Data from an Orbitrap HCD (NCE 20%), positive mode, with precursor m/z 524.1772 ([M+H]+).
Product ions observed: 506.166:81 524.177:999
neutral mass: 523.1701
candidate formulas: C28H27ClF5NO (-0.4 ppm), C26H32ClF2N3S2 (+1.0 ppm), C21H33Cl2FN5O3P (+3.3 ppm); 208 CHNOPSFCl formulas within 5 ppm
formula: C28H27ClF5NO
fragments: 506.166 C28H26ClF5N+
neutral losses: H2O (water) to 506.166
class: Benzene and substituted derivatives / Diphenylmethanes
smiles: OC1(c2ccc(Cl)c(C(F)(F)F)c2)CCN(CCCC(c2ccc(F)cc2)c2ccc(F)cc2)CC1
name: Penfluridol
